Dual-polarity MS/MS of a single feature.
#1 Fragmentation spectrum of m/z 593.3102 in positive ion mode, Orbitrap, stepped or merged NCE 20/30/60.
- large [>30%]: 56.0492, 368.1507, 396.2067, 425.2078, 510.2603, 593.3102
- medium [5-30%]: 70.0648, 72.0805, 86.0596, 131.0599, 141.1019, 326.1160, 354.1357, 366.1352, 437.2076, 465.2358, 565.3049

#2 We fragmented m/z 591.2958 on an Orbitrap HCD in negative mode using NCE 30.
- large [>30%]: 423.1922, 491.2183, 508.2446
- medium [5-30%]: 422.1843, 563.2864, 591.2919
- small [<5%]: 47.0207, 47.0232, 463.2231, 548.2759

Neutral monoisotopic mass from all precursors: 592.3029 from 593.3102 as [M+H]+; 592.3031 from 591.2958 as [M-H]-.
Molecular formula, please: C32H36N10O2
Key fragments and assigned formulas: from the [M+H]+ precursor, 510.2603 C29H32N7O2+, 425.2078 C25H25N6O+, 368.1507 C22H18N5O+, 354.1357 C21H16N5O+, 56.0492 C3H6N+
Propose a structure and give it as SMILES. CN1CCN(c2ccc3nc(-c4ccc5nc(-c6cccc(OCCCC(=O)NCCCN=[N+]=[N-])c6)[nH]c5c4)[nH]c3c2)CC1
Best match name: Targapremir-210
